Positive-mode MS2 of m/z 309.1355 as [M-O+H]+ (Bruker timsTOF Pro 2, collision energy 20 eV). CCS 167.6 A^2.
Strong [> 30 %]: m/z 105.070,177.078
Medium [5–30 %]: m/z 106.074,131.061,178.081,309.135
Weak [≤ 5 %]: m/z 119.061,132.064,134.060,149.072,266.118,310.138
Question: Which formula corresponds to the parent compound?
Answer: C16H21ClN2O3
Question: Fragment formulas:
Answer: 266.118 C14H19ClN2O+, 149.072 C8H9N2O+, 119.061 C7H7N2+, 105.070 C8H9+
Question: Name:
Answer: 1-{[(2-chloro-4,6-dimethylphenyl)carbamoyl]methyl}-2-methylpyrrolidine-2-carboxylic acid
Question: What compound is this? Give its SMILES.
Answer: Cc1cc(C)c(NC(=O)CN2CCCC2(C)C(=O)O)c(Cl)c1
